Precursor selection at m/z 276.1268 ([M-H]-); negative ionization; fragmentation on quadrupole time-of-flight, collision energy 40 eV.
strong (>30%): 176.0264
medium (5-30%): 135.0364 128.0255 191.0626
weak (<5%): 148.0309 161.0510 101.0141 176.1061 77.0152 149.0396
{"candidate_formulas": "C13H16FN5O (+0.7 ppm), C8H16F5N5 (+5.4 ppm), C13H19N5S (-7.4 ppm), C15H19NO4 (+9.6 ppm); 15 CHNOPSFCl formulas within 10 ppm", "formula": "C13H16FN5O", "groups": "amide; benzene ring; aryl fluoride", "smiles": "c1(-c2nnnn2C(C)C)ccc(NC(=O)CC)cc1F", "name": "N-{3-fluoro-4-[1-(propan-2-yl)-1H-1,2,3,4-tetrazol-5-yl]phenyl}propanamide"}
